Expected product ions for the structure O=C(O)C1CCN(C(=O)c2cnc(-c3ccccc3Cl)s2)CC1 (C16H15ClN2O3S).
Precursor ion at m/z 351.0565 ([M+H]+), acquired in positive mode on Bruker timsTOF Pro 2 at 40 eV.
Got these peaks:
MAJOR (>30%):
351.057
MODERATE (5-30%):
223.993 / 221.978 / 195.999 / 193.984 / 154.972 / 138.012 / 134.061
